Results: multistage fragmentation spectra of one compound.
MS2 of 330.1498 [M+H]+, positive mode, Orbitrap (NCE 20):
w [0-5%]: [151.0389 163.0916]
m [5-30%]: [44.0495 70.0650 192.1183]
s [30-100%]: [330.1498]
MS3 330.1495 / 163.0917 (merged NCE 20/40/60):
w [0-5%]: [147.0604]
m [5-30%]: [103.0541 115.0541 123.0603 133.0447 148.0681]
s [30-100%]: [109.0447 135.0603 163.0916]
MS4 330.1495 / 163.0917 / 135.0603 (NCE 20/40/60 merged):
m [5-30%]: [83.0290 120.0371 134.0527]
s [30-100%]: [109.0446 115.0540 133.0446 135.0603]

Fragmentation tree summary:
C19H21FNO3+, minus C8H9NO3 gives C11H12F+, minus C2H4 gives C9H8F+
Formula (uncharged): C19H20FNO3. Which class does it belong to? Organoheterocyclic compounds > Piperidines > Phenylpiperidines. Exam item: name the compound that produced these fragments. paroxetine. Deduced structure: Fc1ccc(C2CCNCC2COc2ccc3c(c2)OCO3)cc1.
